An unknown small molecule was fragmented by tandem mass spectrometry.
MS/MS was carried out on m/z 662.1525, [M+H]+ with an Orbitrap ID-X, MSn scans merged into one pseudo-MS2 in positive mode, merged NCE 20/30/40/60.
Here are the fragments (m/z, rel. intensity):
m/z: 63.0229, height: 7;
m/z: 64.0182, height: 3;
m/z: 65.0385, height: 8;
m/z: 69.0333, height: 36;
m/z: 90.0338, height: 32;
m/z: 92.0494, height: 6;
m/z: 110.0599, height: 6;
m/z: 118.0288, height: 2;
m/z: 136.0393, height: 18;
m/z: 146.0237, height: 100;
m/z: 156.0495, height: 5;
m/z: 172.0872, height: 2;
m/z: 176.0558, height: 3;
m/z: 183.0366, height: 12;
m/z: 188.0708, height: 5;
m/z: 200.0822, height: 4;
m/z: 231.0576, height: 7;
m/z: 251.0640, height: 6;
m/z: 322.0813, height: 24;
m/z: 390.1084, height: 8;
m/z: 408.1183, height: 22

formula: C32H23ClF3N7O4
smiles: O=C(Nc1cccc(-c2nc(-c3ccc(NC(=O)c4cccnc4)cc3Cl)no2)c1)Nc1ccc(NC(=O)C2CC2)c(C(F)(F)F)c1
name: EGFR-IN-8
